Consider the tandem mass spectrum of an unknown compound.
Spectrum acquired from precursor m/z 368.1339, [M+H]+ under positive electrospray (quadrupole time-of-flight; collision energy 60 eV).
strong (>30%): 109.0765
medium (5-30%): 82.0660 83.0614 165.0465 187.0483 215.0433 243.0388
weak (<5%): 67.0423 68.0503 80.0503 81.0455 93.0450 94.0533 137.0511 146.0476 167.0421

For [M+H]+ the neutral molecule weighs 368.1339 - 1.0073 = 367.1266.
Of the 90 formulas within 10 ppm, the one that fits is C16H16F3N5O2 (+2.8 ppm, RDBE 10).
MS2 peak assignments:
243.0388 C10H6F3N2O2+, loss of C6H11N3
215.0433 C9H6F3N2O+, loss of C7H11N3O
187.0483 C8H6F3N2+, loss of C8H11N3O2
167.0421 C8H5F2N2+, loss of C8H12FN3O2
109.0765 C6H9N2+, loss of C10H8F3N3O2
83.0614 C4H7N2+, loss of C12H10F3N3O2
Substructure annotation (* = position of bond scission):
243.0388 *C(=O)c1ccc2c(c1)[nH]c(=O)n2CC(F)(F)F
215.0433 *c1ccc2c(c1)[nH]c(=O)n2CC(F)(F)F
109.0765 *C(C)c1cnn(C)c1
83.0614 *c1cnn(C)c1
The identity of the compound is CC(NC(=O)c1ccc2c(c1)[nH]c(=O)n2CC(F)(F)F)c1cnn(C)c1, formula C16H16F3N5O2.
